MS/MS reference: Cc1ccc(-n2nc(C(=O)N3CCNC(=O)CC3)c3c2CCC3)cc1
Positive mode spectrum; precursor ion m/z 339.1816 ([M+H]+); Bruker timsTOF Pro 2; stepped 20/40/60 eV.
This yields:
mz=77.039, rel=5
mz=91.055, rel=9
mz=98.061, rel=3
mz=105.034, rel=12
mz=131.074, rel=9
mz=169.077, rel=7
mz=182.086, rel=3
mz=197.108, rel=4
mz=225.103, rel=100
mz=267.160, rel=4
mz=268.149, rel=4
mz=339.182, rel=48
